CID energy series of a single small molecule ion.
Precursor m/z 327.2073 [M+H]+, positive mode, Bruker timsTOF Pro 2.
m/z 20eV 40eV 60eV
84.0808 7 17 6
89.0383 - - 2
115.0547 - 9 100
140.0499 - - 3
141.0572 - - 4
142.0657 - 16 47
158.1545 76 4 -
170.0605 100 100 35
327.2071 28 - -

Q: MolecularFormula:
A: C20H26N2O2
Q: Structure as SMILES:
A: c1ccc(-c2c[nH]cc2C(=O)N2CCC(OCC(C)C)CC2)cc1
